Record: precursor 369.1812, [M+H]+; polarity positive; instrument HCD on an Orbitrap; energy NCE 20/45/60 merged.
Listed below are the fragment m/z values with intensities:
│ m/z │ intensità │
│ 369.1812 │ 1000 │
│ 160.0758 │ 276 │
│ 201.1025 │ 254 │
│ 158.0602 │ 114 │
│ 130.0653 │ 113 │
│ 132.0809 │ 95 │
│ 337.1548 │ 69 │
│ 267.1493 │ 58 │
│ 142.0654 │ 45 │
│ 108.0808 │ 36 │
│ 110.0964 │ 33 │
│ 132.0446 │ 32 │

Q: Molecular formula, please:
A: C21H24N2O4
Q: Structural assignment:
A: COC(=O)C1=COC(C)C2CN3CCC4(C(=O)Nc5ccccc54)C3CC12
Q: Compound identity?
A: Uncarine A
